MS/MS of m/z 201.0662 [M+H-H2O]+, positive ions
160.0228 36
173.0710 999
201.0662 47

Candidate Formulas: C11H10N2O3 (+1.6 ppm), C9H12F2N2S (+2.6 ppm), C6H13F3N2OS (-2.7 ppm), C8H11FN2O4 (-3.7 ppm); 5 CHNOPSFCl formulas within 5 ppm
Formula: C11H10N2O3
Fragments: 173.0710 C10H9N2O+
Smiles: Cc1nn(CC(=O)O)c(=O)c2ccccc12
Instrument: Orbitrap ID-X
Collision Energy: NCE 20
